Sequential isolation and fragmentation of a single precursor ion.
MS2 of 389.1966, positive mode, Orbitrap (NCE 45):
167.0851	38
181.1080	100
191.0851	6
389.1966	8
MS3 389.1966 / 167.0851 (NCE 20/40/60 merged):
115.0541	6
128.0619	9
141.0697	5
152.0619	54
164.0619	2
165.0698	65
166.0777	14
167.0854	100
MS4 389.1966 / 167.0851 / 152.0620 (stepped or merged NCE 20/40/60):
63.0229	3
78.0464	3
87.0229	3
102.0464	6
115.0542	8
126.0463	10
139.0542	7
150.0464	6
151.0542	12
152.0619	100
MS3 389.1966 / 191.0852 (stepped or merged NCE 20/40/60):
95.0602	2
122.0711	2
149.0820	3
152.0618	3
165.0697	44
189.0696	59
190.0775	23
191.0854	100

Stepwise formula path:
C23H25N4O2+, minus C10H14N4O2 gives C13H11+, minus CH3 gives C12H8+
C23H25N4O2+, minus C8H14N4O2 gives C15H11+
Adduct	[M+H]+
Formula	C23H24N4O2
Smiles	O=C(CC(c1ccccc1)c1ccccc1)Nc1cc(N2CCOCC2)ncn1
